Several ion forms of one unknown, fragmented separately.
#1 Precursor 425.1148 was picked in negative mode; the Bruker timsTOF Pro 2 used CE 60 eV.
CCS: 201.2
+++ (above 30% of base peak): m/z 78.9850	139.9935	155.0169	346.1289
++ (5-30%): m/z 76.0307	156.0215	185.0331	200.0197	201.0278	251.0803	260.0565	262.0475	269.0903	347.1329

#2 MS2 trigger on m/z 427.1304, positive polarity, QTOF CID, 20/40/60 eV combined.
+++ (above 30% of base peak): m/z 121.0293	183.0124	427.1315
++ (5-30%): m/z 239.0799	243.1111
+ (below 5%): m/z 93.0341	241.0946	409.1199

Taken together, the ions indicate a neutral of 426.1221 from 425.1148 as [M-H]-, 426.1231 from 427.1304 as [M+H]+.
Question: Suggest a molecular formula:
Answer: C20H21F3N2O3S
Question: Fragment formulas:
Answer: from the [M-H]- precursor, 269.0903 C13H12F3N2O-, 201.0278 C8H4F3N2O-, 155.0169 C7H7O2S-, 139.9935 C6H4O2S-, 78.9850 CH3O2S-
Question: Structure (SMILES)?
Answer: c1cc(C(=O)Nc2cc(C(F)(F)F)ccc2N2CCCCC2)ccc1S(C)(=O)=O
